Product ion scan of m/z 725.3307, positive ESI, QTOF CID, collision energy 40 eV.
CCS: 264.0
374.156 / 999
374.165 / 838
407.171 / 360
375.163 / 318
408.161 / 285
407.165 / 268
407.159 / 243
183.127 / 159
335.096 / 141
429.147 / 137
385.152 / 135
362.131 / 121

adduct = [2M+Na]+
formula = C19H21N5O2
smiles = COC1CN(C(=O)c2c[nH]cc2-c2ccccc2)CC1c1cn(C)nn1
